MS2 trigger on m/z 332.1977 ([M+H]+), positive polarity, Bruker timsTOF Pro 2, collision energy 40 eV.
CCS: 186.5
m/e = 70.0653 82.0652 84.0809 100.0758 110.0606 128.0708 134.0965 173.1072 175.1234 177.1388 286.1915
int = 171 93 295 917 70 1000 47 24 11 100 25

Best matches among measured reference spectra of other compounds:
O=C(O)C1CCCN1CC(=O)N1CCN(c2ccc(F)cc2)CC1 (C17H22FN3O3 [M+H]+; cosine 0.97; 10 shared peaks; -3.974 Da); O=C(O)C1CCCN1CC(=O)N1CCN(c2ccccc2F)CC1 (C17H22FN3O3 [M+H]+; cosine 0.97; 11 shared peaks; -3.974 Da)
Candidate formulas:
C15H26FN3O4 (-0.9 ppm), C18H25N3O3 (+2.5 ppm), C15H29ClF3NO (+4.4 ppm), C13H25F4N3O2 (+6.4 ppm), C15H26F5NO (-9.2 ppm); 24 CHNOPSFCl formulas within 10 ppm
Formula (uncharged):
C18H25N3O3
Seeing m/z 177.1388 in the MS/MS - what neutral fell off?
C7H9NO3
Translate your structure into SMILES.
c1(C)cccc(N2CCN(C(=O)CN3CCCC3C(=O)O)CC2)c1
